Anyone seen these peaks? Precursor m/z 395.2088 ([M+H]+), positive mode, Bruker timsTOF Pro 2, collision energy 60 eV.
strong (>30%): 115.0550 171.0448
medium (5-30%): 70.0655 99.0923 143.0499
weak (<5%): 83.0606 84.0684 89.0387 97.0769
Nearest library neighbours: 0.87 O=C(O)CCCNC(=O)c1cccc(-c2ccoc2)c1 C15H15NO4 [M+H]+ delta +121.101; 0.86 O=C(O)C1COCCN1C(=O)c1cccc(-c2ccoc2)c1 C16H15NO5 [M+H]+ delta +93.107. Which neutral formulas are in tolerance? C22H26N4O3 (+2.6 ppm), C12H24F6N8 (-3.3 ppm), C14H31ClN8OS (-3.8 ppm), C15H31N4O6P (+8.6 ppm); 70 CHNOPSFCl formulas within 10 ppm. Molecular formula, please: C22H26N4O3. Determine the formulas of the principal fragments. 171.0448 C11H7O2+; 143.0499 C10H7O+; 115.0550 C9H7+; 99.0923 C5H11N2+; 70.0655 C4H8N+. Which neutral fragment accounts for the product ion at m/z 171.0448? C11H20N4O. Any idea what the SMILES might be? c1ccc2cc(O)c(C(=O)N3CCN(Cc4noc(C(C)(C)C)n4)CC3)cc2c1.
